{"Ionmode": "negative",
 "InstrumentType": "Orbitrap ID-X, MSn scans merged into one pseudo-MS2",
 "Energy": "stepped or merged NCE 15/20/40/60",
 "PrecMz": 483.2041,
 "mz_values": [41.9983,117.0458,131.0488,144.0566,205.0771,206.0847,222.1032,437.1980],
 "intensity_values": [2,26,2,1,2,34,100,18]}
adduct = [M+HCOO]-
formula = C27H26N4O2
smiles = COCCn1cc(CC(=O)NC(c2ccccc2)c2nc3ccccc3[nH]2)c2ccccc21
